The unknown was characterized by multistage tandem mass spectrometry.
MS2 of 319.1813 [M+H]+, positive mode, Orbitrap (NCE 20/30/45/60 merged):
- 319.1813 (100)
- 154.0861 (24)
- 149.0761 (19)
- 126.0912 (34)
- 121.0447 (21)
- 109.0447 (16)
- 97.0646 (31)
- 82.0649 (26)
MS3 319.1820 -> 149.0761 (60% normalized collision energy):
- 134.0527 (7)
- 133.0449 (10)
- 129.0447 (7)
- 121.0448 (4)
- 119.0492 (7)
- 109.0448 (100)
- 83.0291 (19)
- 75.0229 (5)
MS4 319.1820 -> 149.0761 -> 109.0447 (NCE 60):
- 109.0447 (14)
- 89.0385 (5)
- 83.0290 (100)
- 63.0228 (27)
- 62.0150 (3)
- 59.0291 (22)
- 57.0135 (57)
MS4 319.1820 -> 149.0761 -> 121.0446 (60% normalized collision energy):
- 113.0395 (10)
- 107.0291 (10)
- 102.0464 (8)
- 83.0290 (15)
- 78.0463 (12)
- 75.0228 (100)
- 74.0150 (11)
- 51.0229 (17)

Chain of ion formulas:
C18H24FN2O2+ -(C8H14N2O2)-> C10H10F+ -(C3H4)-> C7H6F+
C18H24FN2O2+ -(C8H14N2O2)-> C10H10F+ -(C2H4)-> C8H6F+
Q: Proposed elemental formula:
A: C18H23FN2O2
Q: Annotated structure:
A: O=C(NCC1(c2ccc(F)cc2)CC1)C12CNCC1CCOC2
